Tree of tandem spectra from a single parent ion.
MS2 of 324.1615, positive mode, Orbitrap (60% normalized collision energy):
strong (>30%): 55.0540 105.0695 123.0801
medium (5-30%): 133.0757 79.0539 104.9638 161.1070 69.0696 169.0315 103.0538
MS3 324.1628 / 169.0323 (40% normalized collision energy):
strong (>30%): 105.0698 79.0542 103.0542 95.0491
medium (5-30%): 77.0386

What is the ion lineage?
C17H26NO3S+, minus C9H17NO gives C8H9O2S+
1. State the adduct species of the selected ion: [M+H]+
2. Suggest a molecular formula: C17H25NO3S
3. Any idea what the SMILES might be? Cc1ccc(S(=O)(=O)CC(=O)NC2CCCCCC2)cc1C
